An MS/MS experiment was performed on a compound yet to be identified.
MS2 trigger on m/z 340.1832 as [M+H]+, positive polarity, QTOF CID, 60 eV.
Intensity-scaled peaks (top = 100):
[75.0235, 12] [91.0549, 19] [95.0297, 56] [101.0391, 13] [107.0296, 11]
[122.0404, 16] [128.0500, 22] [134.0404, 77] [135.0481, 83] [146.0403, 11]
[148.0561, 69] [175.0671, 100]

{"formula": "C20H22FN3O", "smiles": "CN(Cc1ccn(-c2cccc(F)c2)n1)C(CO)Cc1ccccc1"}
